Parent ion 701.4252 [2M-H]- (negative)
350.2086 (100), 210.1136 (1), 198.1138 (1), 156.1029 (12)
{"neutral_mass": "351.2158", "formula": "C18H29N3O4", "fragments": "350.2086 C18H28N3O4-; 156.1029 C8H14NO2-", "groups": "carboxylic acid; amide; piperidine", "smiles": "CC(C)(C)c1noc(CCCC(=O)N2CCCC(CCC(=O)O)C2)n1", "name": "3-{1-[4-(3-tert-butyl-1,2,4-oxadiazol-5-yl)butanoyl]piperidin-3-yl}propanoic acid", "instrument": "Bruker timsTOF Pro 2", "collision_energy": "stepped 20/40/60 eV", "ccs": "269.3"}
